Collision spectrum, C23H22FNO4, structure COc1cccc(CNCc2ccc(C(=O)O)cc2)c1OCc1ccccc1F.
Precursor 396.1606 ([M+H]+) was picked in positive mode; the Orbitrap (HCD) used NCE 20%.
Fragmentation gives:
strong (>30%): 109.0445 [C7H6F+] 213.0710 [C14H10FO+] 245.0973 [C15H14FO2+]
medium (5-30%): 71.0488 185.0759 [C13H10F+] 217.1022 [C14H14FO+] 396.1572
weak (<5%): 164.0703 [C9H10NO2+]
